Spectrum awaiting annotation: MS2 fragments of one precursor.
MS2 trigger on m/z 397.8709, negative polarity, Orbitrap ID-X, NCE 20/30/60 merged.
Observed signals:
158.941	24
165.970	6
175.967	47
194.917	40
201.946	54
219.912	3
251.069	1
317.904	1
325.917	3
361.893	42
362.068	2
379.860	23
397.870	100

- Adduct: [M-H]-
- Monoisotopic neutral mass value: 398.8790
- formula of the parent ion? C13H5Cl5NO3-
- Note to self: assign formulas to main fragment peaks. 361.893 C13H4Cl4NO3-, 201.946 C7H2Cl2NO2-, 175.967 C6H4Cl2NO-
- Peak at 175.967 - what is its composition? C6H4Cl2NO-
- What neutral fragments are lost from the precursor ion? ClH (hydrogen chloride) to 361.893
- Candidate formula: C13H6Cl5NO3
- Compute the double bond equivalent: 9
- Is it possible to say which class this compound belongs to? Benzene and substituted derivatives / Anilides
- Functional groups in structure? amide, phenol, benzene ring, aryl chloride
- Identity: Oxyclozanide
- Proposed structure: O=C(Nc1cc(Cl)cc(Cl)c1O)c1c(O)c(Cl)cc(Cl)c1Cl
